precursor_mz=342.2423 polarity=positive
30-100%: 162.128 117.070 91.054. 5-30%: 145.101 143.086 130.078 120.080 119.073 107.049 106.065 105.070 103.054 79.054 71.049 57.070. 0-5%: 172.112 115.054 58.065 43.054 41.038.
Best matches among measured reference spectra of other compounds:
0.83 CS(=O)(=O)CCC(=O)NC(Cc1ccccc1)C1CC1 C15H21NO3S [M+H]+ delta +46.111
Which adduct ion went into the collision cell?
[M+H]+
Neutral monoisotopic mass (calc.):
341.2355
What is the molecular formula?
C22H31NO2
How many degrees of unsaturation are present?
8
Output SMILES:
CCCC(NC(CCC)C(O)c1ccccc1)C(O)c1ccccc1
Instrument:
Orbitrap ID-X
Collision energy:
NCE 60
